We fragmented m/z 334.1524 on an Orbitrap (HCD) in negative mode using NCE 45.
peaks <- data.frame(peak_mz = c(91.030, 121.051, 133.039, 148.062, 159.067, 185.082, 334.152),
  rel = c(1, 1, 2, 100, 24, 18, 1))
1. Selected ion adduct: [M-H]-
2. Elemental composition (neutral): C16H17N9
3. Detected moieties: piperazine, imidazole, pyrimidine
4. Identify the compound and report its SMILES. Cn1cnc2c(N3CCN(c4ncnc5cc[nH]c45)CC3)ncnc21
